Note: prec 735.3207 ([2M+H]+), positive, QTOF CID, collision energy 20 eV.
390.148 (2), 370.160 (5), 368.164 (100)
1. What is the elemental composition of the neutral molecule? C17H25N3O4S
2. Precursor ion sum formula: C34H51N6O8S2+
3. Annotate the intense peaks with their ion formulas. 368.164 C17H26N3O4S+
